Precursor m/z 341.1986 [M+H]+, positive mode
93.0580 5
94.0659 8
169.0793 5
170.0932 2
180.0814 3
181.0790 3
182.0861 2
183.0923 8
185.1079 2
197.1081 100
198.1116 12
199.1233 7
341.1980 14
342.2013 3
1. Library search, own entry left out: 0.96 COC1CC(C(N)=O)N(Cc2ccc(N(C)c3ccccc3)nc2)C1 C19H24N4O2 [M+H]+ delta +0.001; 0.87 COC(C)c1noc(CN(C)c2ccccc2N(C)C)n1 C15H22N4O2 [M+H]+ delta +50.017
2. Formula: C19H24N4O2
3. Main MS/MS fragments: 199.1233 C13H15N2+; 197.1081 C13H13N2+; 183.0923 C12H11N2+; 180.0814 C13H10N+; 94.0659 C6H8N+; 93.0580 C6H7N+
4. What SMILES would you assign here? CC1OCCN(Cc2ccc(N(C)c3ccccc3)nc2)C1C(N)=O
5. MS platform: Bruker timsTOF Pro 2
6. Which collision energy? stepped 20/40/60 eV
